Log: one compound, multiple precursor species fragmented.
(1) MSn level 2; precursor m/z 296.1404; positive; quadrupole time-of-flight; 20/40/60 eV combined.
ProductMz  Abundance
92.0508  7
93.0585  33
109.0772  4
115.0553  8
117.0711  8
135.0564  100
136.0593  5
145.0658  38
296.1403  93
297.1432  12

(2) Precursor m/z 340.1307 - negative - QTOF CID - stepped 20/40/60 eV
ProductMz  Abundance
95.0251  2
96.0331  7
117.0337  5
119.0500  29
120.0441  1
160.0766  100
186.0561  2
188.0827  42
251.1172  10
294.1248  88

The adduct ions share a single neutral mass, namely 295.1331 from 296.1404 as [M+H]+; 295.1325 from 340.1307 as [M+HCOO]-.
- Formula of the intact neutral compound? C17H17N3O2
- What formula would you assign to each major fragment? from the [M+HCOO]- precursor, 294.1248 C17H16N3O2-, 160.0766 C10H10NO-, 119.0500 C8H7O-, 117.0337 C8H5O-
- Report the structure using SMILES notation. CC(NC(=O)NCc1cccnc1)c1cc2ccccc2o1
